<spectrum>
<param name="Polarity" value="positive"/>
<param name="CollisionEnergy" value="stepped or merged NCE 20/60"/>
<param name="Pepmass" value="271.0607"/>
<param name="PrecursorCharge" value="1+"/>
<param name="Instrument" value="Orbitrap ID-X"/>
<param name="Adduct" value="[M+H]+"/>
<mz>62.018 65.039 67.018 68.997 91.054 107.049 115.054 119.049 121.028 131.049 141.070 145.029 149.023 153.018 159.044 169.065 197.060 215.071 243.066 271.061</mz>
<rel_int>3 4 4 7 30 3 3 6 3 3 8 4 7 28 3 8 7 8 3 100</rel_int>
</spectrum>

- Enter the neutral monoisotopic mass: 270.0528
- Suggest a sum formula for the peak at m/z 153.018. C7H5O4+
- What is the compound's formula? C15H10O5
- Count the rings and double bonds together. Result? 11
- Anyone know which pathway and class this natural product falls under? Shikimates and Phenylpropanoids / Isoflavonoids
- 2D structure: O=c1c(-c2ccc(O)cc2)coc2cc(O)cc(O)c12
- Name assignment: genistein
